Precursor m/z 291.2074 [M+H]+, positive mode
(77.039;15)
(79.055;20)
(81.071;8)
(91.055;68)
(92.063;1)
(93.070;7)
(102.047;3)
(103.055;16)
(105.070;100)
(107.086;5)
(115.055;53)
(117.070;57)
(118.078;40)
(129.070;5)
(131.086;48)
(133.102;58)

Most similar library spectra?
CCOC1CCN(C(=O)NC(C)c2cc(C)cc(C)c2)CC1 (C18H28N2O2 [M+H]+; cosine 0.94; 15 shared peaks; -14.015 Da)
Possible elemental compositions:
C17H26N2O2 (+2.4 ppm), C15H31O3P (-3.3 ppm), C16H31ClO2 (-3.9 ppm), C10H23FN8O (+7.7 ppm); 8 CHNOPSFCl formulas within 10 ppm
Assigned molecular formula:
C17H26N2O2
Give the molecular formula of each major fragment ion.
133.102 C10H13+; 117.070 C9H9+; 115.055 C9H7+; 105.070 C8H9+; 91.055 C7H7+
How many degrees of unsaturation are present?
6
Tentative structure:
C1(NC(=O)NC(C)c2cc(C)cc(C)c2)CCC(O)CC1
MS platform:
Bruker timsTOF Pro 2
Energy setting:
60 eV
Collision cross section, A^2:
175.9
